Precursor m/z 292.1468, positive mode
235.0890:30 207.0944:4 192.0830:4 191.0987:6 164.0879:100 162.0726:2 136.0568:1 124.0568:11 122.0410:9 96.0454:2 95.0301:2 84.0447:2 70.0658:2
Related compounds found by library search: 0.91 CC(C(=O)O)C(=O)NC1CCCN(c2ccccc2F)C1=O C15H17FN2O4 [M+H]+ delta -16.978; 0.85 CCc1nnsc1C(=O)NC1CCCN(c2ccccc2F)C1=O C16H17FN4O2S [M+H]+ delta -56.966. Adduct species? [M+H]+. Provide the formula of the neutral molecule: C15H18FN3O2. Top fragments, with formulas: 235.0890 C12H12FN2O2+, 164.0879 C10H11FN+, 124.0568 C7H7FN+. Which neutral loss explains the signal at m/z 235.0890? C3H7N. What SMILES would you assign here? O=C(NC1CCCN(c2cccc(F)c2)C1=O)N1CCC1. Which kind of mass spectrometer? Bruker timsTOF Pro 2. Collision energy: 40 eV.
